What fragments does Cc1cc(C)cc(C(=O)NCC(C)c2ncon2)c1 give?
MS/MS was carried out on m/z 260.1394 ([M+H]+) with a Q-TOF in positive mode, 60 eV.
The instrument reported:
30-100%: m/z 77.0389 [C6H5+], 79.0545, 103.0550 [C8H7+], 105.0705 [C8H9+]
0-5%: m/z 133.0665 [C9H9O+]
CCS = 161.8
